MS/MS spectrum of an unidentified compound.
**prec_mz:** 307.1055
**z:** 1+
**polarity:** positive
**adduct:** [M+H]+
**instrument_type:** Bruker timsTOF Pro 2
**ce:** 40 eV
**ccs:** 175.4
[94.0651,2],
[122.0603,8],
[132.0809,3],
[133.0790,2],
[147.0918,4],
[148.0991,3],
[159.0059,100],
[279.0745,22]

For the [M+H]+ case the neutral comes to 307.1055 - 1.0073 = 306.0982 Da.
Elemental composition C16H13F3N2O (+0.7 ppm, RDBE 10), picked from 53 formulas within 10 ppm.
MS2 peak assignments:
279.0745 C14H10F3N2O+, loss of ethylene (C2H4)
159.0059 C7H2F3O+, loss of C9H12N2
147.0918 C9H11N2+, loss of C7H3F3O
132.0809 C9H10N+, loss of C7H4F3NO
Our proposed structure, O=C(Nc1ccc2c(c1)CCCN2)c1ccc(F)c(F)c1F, matches the formula C16H13F3N2O.
